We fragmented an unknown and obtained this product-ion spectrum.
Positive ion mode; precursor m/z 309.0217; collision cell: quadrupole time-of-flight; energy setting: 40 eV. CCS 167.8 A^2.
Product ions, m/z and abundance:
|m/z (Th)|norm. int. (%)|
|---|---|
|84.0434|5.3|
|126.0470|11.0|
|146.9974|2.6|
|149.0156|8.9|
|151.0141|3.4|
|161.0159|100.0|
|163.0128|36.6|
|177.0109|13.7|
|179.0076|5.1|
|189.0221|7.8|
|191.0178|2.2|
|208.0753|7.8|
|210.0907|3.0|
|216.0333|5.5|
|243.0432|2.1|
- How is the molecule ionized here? [M+H]+
- What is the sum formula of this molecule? C12H9ClN4O2S
- Best-matching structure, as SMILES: O=S(=O)(Nc1nnc[nH]1)c1ccc(Cl)c2ccccc12
